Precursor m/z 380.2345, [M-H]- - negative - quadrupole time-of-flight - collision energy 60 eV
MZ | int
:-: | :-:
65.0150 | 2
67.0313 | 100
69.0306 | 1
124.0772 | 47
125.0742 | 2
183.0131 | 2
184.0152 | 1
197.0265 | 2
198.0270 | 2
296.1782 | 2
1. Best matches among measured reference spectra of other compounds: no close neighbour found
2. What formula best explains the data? C23H31N3O2
3. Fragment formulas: 67.0313 C3H3N2-
4. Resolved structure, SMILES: O=C(NCC1(Cc2ccccc2)CCCCC1)c1ccnn1C1CCOCC1
5. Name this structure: N-[(1-benzylcyclohexyl)methyl]-1-(oxan-4-yl)-1H-pyrazole-5-carboxamide
